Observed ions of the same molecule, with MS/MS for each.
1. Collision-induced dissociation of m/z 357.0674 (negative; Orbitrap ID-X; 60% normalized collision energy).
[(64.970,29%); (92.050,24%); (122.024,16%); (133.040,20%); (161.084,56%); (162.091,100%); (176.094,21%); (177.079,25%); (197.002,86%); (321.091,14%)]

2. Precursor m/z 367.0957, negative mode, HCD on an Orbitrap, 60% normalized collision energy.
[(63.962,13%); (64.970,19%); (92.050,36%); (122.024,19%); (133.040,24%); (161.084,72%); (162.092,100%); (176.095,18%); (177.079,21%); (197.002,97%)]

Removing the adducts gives 322.0980 from 357.0674 as [M+Cl]-; 322.0975 from 367.0957 as [M+HCOO]-.
Formula	C15H18N2O4S
Fragments	from the [M+HCOO]- precursor, 197.002 C7H5N2O3S-, 162.092 C10H12NO-, 161.084 C10H11NO-, 92.050 C6H6N-, 64.970 HO2S-
Smiles	CCCC(=O)Nc1ccc(S(=O)(=O)NCc2ccco2)cc1
